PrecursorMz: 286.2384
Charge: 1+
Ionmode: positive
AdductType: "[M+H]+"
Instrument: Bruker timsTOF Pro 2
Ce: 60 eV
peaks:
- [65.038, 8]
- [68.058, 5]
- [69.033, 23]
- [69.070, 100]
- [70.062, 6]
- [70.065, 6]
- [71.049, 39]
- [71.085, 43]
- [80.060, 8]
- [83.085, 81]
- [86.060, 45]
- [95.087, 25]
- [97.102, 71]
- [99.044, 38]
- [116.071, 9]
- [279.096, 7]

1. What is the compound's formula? C16H31NO3
2. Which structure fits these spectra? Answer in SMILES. CCC(C)(C)C1CCC(NC(=O)C(C)(CO)CO)CC1
